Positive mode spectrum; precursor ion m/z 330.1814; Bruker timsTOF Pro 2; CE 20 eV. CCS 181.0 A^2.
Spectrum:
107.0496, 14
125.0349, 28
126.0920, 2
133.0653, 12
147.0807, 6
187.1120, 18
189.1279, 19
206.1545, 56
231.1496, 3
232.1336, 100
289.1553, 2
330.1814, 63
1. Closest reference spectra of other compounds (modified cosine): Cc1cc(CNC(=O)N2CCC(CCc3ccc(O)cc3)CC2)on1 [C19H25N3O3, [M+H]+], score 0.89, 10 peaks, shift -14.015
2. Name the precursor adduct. [M+H]+
3. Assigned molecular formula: C18H23N3O3
4. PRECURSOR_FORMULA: C18H24N3O3+
5. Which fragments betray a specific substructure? 107.0496 = hydroxybenzyl
6. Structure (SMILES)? Cc1cc(NC(=O)N2CCC(CCc3ccc(O)cc3)CC2)on1
